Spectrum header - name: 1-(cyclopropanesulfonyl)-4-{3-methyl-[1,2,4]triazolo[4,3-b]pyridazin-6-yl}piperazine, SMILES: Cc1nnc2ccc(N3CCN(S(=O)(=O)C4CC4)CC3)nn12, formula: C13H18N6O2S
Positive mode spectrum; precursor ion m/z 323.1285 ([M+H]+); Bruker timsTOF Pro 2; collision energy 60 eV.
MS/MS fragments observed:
strong (>30%): 135.0674 162.0783 176.0939 190.1094
medium (5-30%): 80.0497 93.0454 95.0483 106.0534 107.0609 108.0688 119.0619 120.0563 120.0691 121.0768 122.0720 134.0597 134.0721 148.0751 161.0828 217.1202
CCS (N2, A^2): 168.8
